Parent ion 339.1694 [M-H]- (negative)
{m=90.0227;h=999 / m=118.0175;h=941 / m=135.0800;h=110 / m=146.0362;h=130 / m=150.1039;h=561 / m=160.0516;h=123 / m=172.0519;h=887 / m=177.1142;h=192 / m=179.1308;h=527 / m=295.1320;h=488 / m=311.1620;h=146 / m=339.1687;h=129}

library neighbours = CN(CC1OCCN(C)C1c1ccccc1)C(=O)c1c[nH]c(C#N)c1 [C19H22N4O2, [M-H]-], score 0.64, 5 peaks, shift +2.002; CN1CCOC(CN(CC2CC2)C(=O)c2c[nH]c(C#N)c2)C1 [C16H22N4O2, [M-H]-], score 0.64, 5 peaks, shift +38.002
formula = C16H20N8O
rdbe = 11
smiles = O=C(c1cnc2c(c1)nnn2C)N1CCC(c2n[nH]c(CC)n2)CC1
instrument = Bruker timsTOF Pro 2
collision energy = 40 eV
ccs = 191.4
